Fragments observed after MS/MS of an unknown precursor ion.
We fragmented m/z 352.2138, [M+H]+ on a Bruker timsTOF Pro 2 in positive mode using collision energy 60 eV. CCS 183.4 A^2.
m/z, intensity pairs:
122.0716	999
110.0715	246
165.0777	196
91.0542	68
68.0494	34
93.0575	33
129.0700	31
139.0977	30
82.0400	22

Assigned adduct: [M+H]+. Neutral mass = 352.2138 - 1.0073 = 351.2065 Da.
Taking C20H25N5O from the 24 candidates at 10 ppm (+1.7 ppm error, RDBE 11).
Major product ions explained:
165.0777 C7H9N4O+, loss of C13H17N
129.0700 C10H9+, loss of C10H17N5O
122.0716 C6H8N3+, loss of C14H18N2O
110.0715 C5H8N3+, loss of C15H18N2O
91.0542 C7H7+, loss of C13H19N5O
Cleavage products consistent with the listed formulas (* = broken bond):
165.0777 *C(=O)NCc1nnc2n1CCC2
122.0716 *Cc1nnc2n1CCC2
110.0715 *c1nnc2n1CCC2
Record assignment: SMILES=O=C(NCc1nnc2n1CCC2)N1CC2CCCCC21c1ccccc1; formula=C20H25N5O
